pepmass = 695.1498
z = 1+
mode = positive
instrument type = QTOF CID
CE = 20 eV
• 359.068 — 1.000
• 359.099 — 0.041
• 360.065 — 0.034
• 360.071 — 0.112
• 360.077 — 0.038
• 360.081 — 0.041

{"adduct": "[2M+Na]+", "formula": "C16H12N6OS", "fragments": "359.068 C16H12N6NaOS+"}
